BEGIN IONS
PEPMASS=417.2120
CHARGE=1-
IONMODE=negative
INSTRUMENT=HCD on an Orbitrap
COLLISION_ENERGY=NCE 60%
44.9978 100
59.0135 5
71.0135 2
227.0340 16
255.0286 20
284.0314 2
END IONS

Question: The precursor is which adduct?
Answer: [M+HCOO]-
Question: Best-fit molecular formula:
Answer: C19H32O7
Question: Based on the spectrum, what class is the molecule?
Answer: Lipids and lipid-like molecules > Fatty Acyls > Fatty acyl glycosides
Question: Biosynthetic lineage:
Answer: Terpenoids; Apocarotenoids
Question: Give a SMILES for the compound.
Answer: CC1=C(CCC(C)OC2OC(CO)C(O)C(O)C2O)C(C)(C)CCC1=O
Question: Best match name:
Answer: Megastigm-5-en-4-one 9-glucoside
Question: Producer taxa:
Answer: Lamium album
